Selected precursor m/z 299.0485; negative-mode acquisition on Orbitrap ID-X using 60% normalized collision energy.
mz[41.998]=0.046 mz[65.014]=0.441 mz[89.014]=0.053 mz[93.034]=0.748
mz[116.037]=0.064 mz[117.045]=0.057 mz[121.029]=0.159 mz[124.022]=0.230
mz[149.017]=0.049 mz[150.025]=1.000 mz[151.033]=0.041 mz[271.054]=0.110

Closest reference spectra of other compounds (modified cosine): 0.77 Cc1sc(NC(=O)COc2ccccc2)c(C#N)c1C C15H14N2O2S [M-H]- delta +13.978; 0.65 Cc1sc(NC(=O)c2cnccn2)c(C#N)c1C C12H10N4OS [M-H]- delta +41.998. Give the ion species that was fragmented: [M-H]-. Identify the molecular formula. C15H12N2O3S. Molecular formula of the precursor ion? C15H11N2O3S-. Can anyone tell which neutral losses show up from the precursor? CO (carbon monoxide) to 271.054. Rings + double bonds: 11. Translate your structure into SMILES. c12ccc(C(=O)Nc3sc(C)c(C)c3C#N)cc1OCO2.
